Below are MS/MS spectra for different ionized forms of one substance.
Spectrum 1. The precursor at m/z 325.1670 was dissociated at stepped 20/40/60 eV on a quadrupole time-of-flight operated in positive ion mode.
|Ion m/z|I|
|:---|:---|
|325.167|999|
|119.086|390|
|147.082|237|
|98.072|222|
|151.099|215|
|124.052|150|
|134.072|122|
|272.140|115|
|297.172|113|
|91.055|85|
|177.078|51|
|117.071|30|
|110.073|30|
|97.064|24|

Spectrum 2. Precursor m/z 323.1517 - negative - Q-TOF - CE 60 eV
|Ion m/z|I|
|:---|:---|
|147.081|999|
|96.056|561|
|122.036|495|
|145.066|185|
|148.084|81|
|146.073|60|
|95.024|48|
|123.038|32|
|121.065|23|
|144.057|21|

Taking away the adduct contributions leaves 324.1597 from 325.1670 as [M+H]+; 324.1590 from 323.1517 as [M-H]-.
Neutral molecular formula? C18H20N4O2. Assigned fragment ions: from the [M+H]+ precursor, 151.099 C7H11N4+, 147.082 C10H11O+, 124.052 C5H6N3O+, 119.086 C9H11+, 98.072 C4H8N3+. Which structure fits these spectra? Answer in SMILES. c1(C)cc(NC(=O)C2Cc3cc(C)c(C)cc3O2)n(CCC#N)n1.
